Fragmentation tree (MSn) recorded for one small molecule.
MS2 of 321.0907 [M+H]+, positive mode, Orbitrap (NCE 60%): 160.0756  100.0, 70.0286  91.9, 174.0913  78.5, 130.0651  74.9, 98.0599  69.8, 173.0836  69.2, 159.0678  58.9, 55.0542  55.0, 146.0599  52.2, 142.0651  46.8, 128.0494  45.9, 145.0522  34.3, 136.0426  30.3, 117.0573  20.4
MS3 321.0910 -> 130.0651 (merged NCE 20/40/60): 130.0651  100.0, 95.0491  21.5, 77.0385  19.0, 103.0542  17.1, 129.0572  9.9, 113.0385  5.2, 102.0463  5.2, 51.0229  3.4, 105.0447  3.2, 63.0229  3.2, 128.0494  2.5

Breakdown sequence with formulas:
C15H17N2O4S+ -(C6H9NO4S)-> C9H8N+
Question: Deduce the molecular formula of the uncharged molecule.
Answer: C15H16N2O4S
Question: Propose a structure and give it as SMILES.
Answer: C1CS(=O)(=O)CCN1C(=O)c1cc(OC)nc2ccccc12
